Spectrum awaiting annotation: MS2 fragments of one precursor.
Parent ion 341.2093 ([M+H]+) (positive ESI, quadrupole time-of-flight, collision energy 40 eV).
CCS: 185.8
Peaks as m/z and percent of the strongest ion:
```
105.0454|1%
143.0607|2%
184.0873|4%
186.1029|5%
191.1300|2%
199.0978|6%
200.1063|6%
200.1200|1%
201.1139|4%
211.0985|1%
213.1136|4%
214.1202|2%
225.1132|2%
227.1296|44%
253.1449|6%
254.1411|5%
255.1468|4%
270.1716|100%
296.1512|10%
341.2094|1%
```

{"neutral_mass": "340.2012", "precursor_ion": "C18H25N6O+", "formula": "C18H24N6O", "groups": "aniline nitrogen, urea, pyridine, piperazine, pyrimidine", "smiles": "CCNC(=O)N1CCN(c2nc(-c3ccncc3)nc(C)c2C)CC1", "name": "4-[5,6-dimethyl-2-(pyridin-4-yl)pyrimidin-4-yl]-N-ethylpiperazine-1-carboxamide"}
